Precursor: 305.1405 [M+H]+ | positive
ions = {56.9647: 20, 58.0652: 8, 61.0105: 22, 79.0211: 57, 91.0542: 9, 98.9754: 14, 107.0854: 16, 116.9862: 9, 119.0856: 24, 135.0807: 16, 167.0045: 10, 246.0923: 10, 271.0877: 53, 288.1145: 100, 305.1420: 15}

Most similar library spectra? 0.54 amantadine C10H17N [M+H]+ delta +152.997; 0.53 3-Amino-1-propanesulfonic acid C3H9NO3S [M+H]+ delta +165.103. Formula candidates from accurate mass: C11H22F2O7 (-0.4 ppm), C18H16N4O (+2.7 ppm), C14H21FO6 (+3.3 ppm), C9H23Cl2FN6 (-4.3 ppm); 20 CHNOPSFCl formulas within 5 ppm. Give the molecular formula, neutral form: C18H16N4O. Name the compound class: Organoheterocyclic compounds > Furans > Diphenylfurans. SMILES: N=C(N)c1ccc(-c2ccc(-c3ccc(C(=N)N)cc3)o2)cc1. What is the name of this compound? Furamidine. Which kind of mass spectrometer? Orbitrap ID-X. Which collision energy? NCE 45.
